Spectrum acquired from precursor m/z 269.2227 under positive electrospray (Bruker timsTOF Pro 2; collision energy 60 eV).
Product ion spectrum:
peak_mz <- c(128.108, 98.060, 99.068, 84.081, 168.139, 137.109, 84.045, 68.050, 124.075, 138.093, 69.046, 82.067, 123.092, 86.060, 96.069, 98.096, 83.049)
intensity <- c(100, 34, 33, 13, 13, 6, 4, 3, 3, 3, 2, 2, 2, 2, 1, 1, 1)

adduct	[M+H]+
formula	C15H28N2O2
smiles	CCC(C)C(=O)NCCN(C(=O)C(C)CC)C1CC1
